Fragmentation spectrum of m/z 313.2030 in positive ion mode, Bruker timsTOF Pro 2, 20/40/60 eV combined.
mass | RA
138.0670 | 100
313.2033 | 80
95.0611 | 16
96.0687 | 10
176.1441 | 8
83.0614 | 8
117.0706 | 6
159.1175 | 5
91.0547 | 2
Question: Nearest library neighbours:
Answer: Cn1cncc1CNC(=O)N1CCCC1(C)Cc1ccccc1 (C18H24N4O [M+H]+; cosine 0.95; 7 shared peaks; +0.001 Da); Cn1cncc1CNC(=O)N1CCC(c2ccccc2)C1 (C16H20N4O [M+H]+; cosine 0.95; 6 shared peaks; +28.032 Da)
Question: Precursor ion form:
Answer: [M+H]+
Question: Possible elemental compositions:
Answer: C15H25FN4O2 (-1.4 ppm), C18H24N4O (+2.3 ppm), C17H29ClN2O (-3.6 ppm), C13H24F4N4 (+6.5 ppm), C11H21FN10 (+7.2 ppm); 20 CHNOPSFCl formulas within 10 ppm
Question: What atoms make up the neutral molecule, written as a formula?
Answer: C18H24N4O
Question: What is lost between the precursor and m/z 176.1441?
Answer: C6H7N3O
Question: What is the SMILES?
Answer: Cn1cncc1CNC(=O)N1CC(C)(C)CC1c1ccccc1
